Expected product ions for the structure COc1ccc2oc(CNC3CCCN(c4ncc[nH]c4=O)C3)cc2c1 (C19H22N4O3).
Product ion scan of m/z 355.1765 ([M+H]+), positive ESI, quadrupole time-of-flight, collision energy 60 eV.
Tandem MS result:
77.039=4.1% <C6H5+>,79.055=3.0% <C6H7+>,89.039=5.3% <C7H5+>,90.047=6.3% <C7H6+>,103.055=4.4% <C8H7+>,105.071=5.3% <C8H9+>,118.042=95.2%,131.050=6.5% <C9H7O+>,133.066=3.1% <C9H9O+>,146.037=50.9%,150.068=3.1% <C7H8N3O+>,161.061=100.0% <C10H9O2+>
Collision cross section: 187.9
